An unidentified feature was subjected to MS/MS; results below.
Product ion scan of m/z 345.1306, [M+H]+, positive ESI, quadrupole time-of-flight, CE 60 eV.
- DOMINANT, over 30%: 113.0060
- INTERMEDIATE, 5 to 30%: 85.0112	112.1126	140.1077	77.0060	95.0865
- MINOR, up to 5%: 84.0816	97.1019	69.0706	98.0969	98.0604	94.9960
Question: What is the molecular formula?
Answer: C15H24N2O3S2
Question: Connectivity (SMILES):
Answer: CCS(=O)(=O)c1ccc(CNC(=O)N2CCCCCC2C)s1
